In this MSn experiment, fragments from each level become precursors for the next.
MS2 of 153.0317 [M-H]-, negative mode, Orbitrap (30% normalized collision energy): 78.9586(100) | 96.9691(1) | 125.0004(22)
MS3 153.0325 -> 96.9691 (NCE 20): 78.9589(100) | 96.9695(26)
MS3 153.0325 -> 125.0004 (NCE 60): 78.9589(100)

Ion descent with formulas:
C4H10O4P- -(C4H8)-> H2O4P-
C4H10O4P- -(C2H4)-> C2H6O4P-
formula: C4H11O4P
class: Phosphate esters
name: diethyl hydrogen phosphate
smiles: CCOP(=O)(O)OCC
